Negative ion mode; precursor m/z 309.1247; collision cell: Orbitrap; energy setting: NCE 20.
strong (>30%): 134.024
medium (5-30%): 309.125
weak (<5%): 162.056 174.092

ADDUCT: [M-H]-
FORMULA: C18H18N2O3
GROUPS: amide; benzene ring
SMILES: Cc1cc(C)cc(NC(=O)CCn2c(=O)oc3ccccc32)c1
